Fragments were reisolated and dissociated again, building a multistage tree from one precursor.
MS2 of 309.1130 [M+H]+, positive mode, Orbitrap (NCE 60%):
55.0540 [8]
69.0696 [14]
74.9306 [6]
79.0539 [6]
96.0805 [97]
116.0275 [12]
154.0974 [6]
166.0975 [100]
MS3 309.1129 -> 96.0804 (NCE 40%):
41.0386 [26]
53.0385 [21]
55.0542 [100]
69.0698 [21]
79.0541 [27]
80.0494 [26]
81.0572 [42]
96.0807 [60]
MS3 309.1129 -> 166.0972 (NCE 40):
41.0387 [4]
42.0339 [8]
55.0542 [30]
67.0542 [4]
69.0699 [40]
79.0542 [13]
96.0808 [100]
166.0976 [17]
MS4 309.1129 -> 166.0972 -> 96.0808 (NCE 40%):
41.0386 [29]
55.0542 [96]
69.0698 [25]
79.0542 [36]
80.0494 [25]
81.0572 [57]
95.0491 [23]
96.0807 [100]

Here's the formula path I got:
C12H17N6O2S+ -(C4H5N3OS)-> C8H12N3O+
Formula: C12H16N6O2S
Smiles: Cc1nnc(NC(=O)Cn2nc3n(c2=O)CCCCC3)s1
